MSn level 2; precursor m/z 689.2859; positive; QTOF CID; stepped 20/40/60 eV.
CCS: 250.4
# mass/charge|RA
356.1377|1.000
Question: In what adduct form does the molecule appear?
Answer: [2M+Na]+
Question: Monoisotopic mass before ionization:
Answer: 333.1477
Question: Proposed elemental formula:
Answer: C20H19N3O2
